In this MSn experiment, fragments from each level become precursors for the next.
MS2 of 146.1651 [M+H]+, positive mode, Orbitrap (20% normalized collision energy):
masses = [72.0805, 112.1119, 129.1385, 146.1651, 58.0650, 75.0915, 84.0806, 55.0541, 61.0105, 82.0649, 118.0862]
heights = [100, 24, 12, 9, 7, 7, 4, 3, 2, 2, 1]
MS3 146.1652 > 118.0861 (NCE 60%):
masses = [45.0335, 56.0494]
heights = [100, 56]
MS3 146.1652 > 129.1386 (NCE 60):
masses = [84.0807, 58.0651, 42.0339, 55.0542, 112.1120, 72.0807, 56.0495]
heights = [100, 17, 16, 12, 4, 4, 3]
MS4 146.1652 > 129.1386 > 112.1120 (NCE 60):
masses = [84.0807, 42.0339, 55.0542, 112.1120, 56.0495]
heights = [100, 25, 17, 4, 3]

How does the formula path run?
C7H20N3+ -(H3N)-> C7H17N2+ -(H3N)-> C7H14N+
{"formula": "C7H19N3", "np_class": "Alkaloids; Ornithine alkaloids; Polyamines", "name": "spermidine", "smiles": "NCCCCNCCCN", "reported_from": "Vicia faba, Nicotiana tabacum, Senecio vulgaris and 12 more"}
